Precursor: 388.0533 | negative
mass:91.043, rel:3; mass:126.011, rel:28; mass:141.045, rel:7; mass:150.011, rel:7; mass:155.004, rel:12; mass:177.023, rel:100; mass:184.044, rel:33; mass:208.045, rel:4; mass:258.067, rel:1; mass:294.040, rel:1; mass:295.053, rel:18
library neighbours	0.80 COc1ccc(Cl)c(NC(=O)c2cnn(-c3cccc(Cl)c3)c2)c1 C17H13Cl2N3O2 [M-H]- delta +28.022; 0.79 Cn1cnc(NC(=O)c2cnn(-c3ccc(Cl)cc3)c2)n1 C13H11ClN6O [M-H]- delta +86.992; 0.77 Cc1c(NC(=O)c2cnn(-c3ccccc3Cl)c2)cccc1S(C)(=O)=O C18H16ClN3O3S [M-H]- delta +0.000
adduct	[M-H]-
formula	C18H16ClN3O3S
smiles	CCS(=O)(=O)c1cccc(NC(=O)c2cnn(-c3cccc(Cl)c3)c2)c1
name	1-(3-chlorophenyl)-N-[3-(ethanesulfonyl)phenyl]-1H-pyrazole-4-carboxamide
instrument	Bruker timsTOF Pro 2
collision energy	40 eV
ccs	198.3
